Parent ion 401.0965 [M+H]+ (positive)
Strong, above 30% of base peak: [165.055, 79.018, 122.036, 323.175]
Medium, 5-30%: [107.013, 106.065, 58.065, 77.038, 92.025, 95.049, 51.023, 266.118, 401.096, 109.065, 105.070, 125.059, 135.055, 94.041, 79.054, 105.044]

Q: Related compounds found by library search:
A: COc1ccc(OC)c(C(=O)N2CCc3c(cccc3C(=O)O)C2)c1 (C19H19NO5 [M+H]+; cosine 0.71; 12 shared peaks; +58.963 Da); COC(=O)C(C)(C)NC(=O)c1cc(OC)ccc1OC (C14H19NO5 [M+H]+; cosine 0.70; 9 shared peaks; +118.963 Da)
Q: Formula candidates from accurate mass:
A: C20H17FN2O4S (-0.2 ppm), C16H26Cl2O5S (+3.6 ppm), C19H16N2O8 (-3.6 ppm); 110 CHNOPSFCl formulas within 5 ppm
Q: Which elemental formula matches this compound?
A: C20H17FN2O4S
Q: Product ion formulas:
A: 165.055 C9H9O3+, 122.036 C7H6O2+, 95.049 C6H7O+, 92.025 C6H4O+, 77.038 C6H5+
Q: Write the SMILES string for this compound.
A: COc1ccc(OC)c(C(=O)CSc2nccn(-c3cccc(F)c3)c2=O)c1
Q: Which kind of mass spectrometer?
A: Orbitrap ID-X, MSn scans merged into one pseudo-MS2
Q: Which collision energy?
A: stepped or merged NCE 15/20/40/60
